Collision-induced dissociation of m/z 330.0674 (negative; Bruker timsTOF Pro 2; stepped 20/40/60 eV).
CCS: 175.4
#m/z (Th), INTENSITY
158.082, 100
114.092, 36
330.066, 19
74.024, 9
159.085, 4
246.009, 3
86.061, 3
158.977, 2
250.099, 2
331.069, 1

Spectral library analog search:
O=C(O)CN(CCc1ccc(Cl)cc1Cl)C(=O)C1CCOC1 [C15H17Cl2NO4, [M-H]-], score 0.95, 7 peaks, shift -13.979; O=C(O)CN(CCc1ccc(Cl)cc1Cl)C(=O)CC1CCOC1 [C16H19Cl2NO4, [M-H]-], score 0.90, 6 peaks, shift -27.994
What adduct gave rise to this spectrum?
[M-H]-
Determine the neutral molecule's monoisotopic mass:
331.0742
Neutral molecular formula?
C15H19Cl2NO3
Which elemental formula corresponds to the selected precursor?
C15H18Cl2NO3-
Peak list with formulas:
158.082 C7H12NO3-; 114.092 C6H12NO-; 74.024 C2H4NO2-
Structural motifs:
carboxylic acid, amide, benzene ring, aryl chloride
Any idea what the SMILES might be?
CCC(C)C(=O)N(CCc1ccc(Cl)cc1Cl)CC(=O)O
